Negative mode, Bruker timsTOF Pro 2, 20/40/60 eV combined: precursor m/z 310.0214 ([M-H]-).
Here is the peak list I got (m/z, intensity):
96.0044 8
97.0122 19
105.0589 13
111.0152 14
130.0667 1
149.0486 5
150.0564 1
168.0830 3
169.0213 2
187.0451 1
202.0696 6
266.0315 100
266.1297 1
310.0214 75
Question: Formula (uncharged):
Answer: C13H13NO4S2
Question: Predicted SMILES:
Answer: Cc1ccc(NS(=O)(=O)c2ccc(C)s2)c(C(=O)O)c1
